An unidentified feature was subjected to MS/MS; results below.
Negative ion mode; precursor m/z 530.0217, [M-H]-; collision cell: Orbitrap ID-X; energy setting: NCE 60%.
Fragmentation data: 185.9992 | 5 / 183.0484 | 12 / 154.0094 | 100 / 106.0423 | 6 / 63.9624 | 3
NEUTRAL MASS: 531.0286
PRECURSOR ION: C23H17Cl2F3NO4S-
FRAGMENTS: 183.0484 C9H11O2S-
FORMULA: C23H18Cl2F3NO4S
SMILES: CCS(=O)(=O)c1ccc(CC(=O)Nc2cc(Cl)c(-c3ccccc3OC(F)(F)F)c(Cl)c2)cc1
